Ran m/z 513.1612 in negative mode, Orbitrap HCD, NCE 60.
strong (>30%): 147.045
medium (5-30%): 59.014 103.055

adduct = [M-H]-
formula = C23H30O13
fragments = 147.045 C9H7O2-; 103.055 C8H7-; 59.014 C2H3O2-
class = Cinnamic acids and derivatives / Cinnamic acid esters
smiles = CC(=O)OCC1OC(OC2(CO)OC(CO)C(OC(=O)C=Cc3ccccc3)C2O)C(O)C(O)C1O
